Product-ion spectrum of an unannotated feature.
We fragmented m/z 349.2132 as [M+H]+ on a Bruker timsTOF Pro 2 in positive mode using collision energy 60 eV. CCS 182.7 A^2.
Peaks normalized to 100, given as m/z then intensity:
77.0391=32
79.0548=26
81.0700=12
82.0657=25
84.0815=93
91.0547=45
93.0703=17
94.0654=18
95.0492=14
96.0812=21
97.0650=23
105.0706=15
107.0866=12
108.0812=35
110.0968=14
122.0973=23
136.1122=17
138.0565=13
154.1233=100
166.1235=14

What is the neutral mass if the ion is [M+H]+? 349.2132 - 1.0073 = 348.2059 Da.
Accurate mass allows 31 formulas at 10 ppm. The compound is C19H28N2O4 (+2.9 ppm, 7 rings plus double bonds).
Major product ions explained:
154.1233 C9H16NO+, loss of C10H13NO3
108.0812 C7H10N+, loss of C12H19NO4
91.0547 C7H7+, loss of C12H22N2O4
84.0815 C5H10N+, loss of C14H19NO4; tetrahydropyridinium (piperidine type)
77.0391 C6H5+, loss of C13H24N2O4; phenyl
Fragment-to-structure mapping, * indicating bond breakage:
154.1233 *C1CCOC1C1CCN(*)CC1
108.0812 *CCN1CCC(*)CC1
84.0815 *C1CCN(*)CC1
77.0391 *c1ccccc1*
Formula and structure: C19H28N2O4; COc1ccccc1OCCN1CCC(C2OCCC2C(N)=O)CC1
